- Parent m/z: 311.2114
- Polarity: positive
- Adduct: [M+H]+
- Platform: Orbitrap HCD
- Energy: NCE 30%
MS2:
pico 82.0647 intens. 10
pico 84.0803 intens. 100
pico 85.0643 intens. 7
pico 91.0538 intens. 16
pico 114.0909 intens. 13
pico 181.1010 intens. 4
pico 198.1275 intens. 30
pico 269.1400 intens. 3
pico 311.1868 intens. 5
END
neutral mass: 310.2045
candidate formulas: C10H24F2N8O (0.0 ppm), C12H30N4O3S (+0.8 ppm), C20H26N2O (-1.3 ppm); 7 CHNOPSFCl formulas within 5 ppm
formula: C20H26N2O
precursor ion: C20H27N2O+
diagnostic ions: 91.0538 = benzyl/tropylium, 84.0803 = tetrahydropyridinium (piperidine type)
rdbe: 9
groups: methoxy; secondary amine; tertiary amine; benzene ring; piperidine
smiles: c1(CN(Cc2ccccc2)C2CCNCC2OC)ccccc1
